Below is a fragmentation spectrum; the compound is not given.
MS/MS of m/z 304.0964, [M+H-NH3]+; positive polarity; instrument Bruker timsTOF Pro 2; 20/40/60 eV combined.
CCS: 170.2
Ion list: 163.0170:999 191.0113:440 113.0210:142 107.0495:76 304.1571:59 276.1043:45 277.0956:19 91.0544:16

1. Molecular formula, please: C14H16F4N2O2
2. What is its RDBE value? 6
3. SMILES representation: CC(C)(C)C(NC(=O)c1ccc(F)c(C(F)(F)F)c1)C(N)=O
4. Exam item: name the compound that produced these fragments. 2-{[4-fluoro-3-(trifluoromethyl)phenyl]formamido}-3,3-dimethylbutanamide
